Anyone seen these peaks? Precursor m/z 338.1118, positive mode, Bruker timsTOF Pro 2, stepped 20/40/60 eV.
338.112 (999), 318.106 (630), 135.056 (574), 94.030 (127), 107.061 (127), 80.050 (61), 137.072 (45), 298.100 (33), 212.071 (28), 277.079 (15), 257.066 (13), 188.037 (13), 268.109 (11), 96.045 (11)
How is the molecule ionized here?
[M+H]+
Which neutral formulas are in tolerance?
C13H24ClN3OS2 (-1.2 ppm), C16H14F3N3O2 (+2.1 ppm), C18H21ClFNS (-6.5 ppm), C8H22Cl2FN7S (+7.9 ppm); 72 CHNOPSFCl formulas within 10 ppm
Elemental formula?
C16H14F3N3O2
Structure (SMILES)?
Cc1ncc(C(=O)N2CCOc3ccc(C(F)(F)F)cc32)c(C)n1
Annotated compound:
4-(2,4-dimethylpyrimidine-5-carbonyl)-6-(trifluoromethyl)-3,4-dihydro-2H-1,4-benzoxazine
